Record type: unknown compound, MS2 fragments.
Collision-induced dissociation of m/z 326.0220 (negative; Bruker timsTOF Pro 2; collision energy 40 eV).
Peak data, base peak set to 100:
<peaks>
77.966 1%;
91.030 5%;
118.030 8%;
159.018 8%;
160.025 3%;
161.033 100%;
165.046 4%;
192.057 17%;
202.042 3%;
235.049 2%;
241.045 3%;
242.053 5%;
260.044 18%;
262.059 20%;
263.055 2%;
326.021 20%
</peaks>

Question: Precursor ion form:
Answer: [M-H]-
Question: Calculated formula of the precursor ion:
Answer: C13H7F3N3O2S-
Question: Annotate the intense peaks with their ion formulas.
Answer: 161.033 C6H4F3N2-, 159.018 C6H2F3N2-, 91.030 C5H3N2-
Question: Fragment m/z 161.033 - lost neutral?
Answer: C7H3NO2S
Question: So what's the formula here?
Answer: C13H8F3N3O2S
Question: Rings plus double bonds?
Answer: 10
Question: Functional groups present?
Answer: nitrile; sulfonamide; benzene ring; pyridine; trifluoromethyl
Question: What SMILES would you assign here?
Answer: N#Cc1cccc(S(=O)(=O)Nc2cccc(C(F)(F)F)n2)c1
